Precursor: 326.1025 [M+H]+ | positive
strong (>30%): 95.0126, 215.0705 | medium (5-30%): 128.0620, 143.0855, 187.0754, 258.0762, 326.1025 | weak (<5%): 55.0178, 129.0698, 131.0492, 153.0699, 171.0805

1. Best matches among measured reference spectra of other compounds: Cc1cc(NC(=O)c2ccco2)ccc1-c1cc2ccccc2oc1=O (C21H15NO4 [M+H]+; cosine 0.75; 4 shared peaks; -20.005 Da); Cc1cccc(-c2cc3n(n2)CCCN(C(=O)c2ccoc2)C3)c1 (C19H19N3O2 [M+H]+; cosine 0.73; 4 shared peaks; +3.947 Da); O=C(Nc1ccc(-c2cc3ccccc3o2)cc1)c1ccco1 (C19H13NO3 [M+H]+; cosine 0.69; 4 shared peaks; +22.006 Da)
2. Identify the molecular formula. C18H15NO5
3. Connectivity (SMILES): O=C(NCCc1ccc(OC(=O)c2ccco2)cc1)c1ccco1
4. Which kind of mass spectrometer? Orbitrap ID-X
5. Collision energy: 30% (normalized)
